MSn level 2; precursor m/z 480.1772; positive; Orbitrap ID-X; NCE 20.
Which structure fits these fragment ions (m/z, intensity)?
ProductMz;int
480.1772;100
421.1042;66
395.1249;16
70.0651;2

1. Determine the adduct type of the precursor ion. [M+H]+
2. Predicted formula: C23H25ClF3N5O
3. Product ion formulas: 421.1042 C20H17ClF3N4O+; 395.1249 C19H19ClF3N4+
4. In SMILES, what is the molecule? CC(C)NC(=O)N1CCC(N=C2Nc3cc(F)ccc3N(CC(F)F)c3ccc(Cl)cc32)C1
5. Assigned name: NVS-PAK1-1
